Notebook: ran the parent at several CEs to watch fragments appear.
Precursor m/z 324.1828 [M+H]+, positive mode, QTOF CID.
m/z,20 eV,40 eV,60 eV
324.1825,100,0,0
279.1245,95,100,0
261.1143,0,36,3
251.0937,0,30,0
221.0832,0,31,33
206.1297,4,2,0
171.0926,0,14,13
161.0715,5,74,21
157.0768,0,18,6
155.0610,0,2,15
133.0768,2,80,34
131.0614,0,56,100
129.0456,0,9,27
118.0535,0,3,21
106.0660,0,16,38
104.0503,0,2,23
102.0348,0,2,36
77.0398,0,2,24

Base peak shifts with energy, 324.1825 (C18H22N5O+) first, then 131.0614 (C8H7N2+) at the top of the ramp.
Peak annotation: 279.1245 C16H15N4O+, 261.1143 C16H13N4+, 251.0937 C14H11N4O+, 221.0832 C13H9N4+, 171.0926 C11H11N2+, 161.0715 C9H9N2O+, 157.0768 C10H9N2+, 155.0610 C10H7N2+. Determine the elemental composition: C18H21N5O. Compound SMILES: n1[nH]cc(C(=O)N(C)C)c1C1CCCN(c2ccc(C#N)cc2)C1. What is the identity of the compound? 3-[1-(4-cyanophenyl)piperidin-3-yl]-N,N-dimethyl-1H-pyrazole-4-carboxamide.
